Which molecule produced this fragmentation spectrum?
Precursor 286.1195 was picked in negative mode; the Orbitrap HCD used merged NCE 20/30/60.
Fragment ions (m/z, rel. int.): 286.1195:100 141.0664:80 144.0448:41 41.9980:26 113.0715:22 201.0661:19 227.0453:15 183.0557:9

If [M-H]- is correct, the neutral compound is 286.1195 + 1.0073 = 287.1268 Da.
There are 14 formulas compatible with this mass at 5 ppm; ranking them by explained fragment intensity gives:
C15H17N3O3 -0.7 ppm, 100%
C9H18N7O2P +2.8 ppm, 93%
C8H14FN9O2 +4.6 ppm, 93%
Fragments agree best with C15H17N3O3, which has 9 rings plus double bonds and a -0.7 ppm error.
Reading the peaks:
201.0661 C11H9N2O2-, loss of C4H7NO
144.0448 C9H6NO-, loss of C6H10N2O2
141.0664 C6H9N2O2-, loss of C9H7NO
113.0715 C5H9N2O-, loss of C10H7NO2
41.9980 CNO-, loss of C14H16N2O2; cyanate
Give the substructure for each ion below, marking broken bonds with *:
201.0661 *CNC(=O)c1ccnc(-c2ccco2)c1
144.0448 *c1ccnc(-c2ccco2)c1
141.0664 *C(=O)NCC(=O)NC(C)C
113.0715 *NCC(=O)NC(C)C
The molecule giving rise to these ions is CC(C)NC(=O)CNC(=O)c1ccnc(-c2ccco2)c1 (C15H17N3O3).
